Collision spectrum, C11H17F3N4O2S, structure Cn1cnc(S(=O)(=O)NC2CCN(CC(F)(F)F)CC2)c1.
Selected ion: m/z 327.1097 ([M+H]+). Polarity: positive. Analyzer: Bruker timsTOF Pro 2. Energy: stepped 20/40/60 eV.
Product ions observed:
Major [30-100%] at m/z 162.0336 [C4H8N3O2S+] 166.0841 [C7H11F3N+] 327.1103 [C11H18F3N4O2S+].
Moderate [5-30%] at m/z 83.0616 [C4H7N2+] 110.0217 [C3H3F3N+] 112.0373 [C3H5F3N+] 138.0530 [C5H7F3N+].
Minor [0-5%] at m/z 81.0452 [C4H5N2+] 82.0530 [C4H6N2+] 83.0108 [C2H2F3+] 146.0781 [C7H10F2N+] 174.0339 [C5H8N3O2S+].
CCS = 172.4
